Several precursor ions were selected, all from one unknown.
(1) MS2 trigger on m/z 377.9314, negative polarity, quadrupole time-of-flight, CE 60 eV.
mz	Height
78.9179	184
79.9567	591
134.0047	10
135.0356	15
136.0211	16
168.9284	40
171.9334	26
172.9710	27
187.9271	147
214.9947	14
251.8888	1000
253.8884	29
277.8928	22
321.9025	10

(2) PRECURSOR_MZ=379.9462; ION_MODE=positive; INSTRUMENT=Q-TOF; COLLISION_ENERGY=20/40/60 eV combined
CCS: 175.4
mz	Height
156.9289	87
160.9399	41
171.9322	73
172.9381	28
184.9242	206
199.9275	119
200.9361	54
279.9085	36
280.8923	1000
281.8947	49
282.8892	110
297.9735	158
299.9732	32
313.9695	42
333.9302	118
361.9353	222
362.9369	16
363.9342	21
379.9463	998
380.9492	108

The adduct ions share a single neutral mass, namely 378.9387 from 377.9314 as [M-H]-; 378.9389 from 379.9462 as [M+H]+.
So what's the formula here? C9H7BrFN5O4S
Major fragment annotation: from the [M+H]+ precursor, 361.9353 C9H6BrFN5O3S+, 280.8923 C7H3BrFO4S+, 279.9085 C7H4BrFNO3S+, 171.9322 C6H2BrF+
Connectivity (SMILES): Cn1nnc(NS(=O)(=O)c2cc(Br)cc(C(=O)O)c2F)n1
